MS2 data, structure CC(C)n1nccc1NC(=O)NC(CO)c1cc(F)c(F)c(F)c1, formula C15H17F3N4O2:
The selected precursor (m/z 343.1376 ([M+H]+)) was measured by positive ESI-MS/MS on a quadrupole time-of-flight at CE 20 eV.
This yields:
LARGE [>30%]: 110.0355 / 127.0620 / 152.0824 [C7H10N3O+] / 301.0911 [C12H12F3N4O2+] / 343.1380 [C15H18F3N4O2+]
MEDIUM [5-30%]: 84.0563 [C3H6N3+] / 126.1033 [C6H12N3+] / 175.0369 [C8H6F3O+] / 192.0637 [C8H9F3NO+]
SMALL [<5%]: 128.0457 / 174.0529 [C8H7F3N+] / 283.0812 [C12H10F3N4O+]
Ion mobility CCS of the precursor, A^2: 177.7
